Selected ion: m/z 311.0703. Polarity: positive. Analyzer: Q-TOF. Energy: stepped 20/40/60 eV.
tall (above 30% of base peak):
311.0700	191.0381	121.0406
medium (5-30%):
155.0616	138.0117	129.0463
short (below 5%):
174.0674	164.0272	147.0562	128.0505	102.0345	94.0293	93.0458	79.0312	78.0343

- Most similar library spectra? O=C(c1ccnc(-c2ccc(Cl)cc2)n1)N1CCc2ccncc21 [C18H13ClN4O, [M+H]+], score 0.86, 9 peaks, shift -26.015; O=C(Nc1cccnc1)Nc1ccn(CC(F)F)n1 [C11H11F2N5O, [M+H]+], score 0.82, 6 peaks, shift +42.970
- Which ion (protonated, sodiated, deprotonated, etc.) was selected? [M+H]+
- Enter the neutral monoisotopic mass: 310.0621
- Molecular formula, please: C16H11ClN4O
- Formula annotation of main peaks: 191.0381 C10H8ClN2+
- Ring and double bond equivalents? 13
- Propose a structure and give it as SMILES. O=C(Nc1cccnc1)c1ccnc(-c2ccc(Cl)cc2)n1
- Exam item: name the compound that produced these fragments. 2-(4-chlorophenyl)-N-(pyridin-3-yl)pyrimidine-4-carboxamide
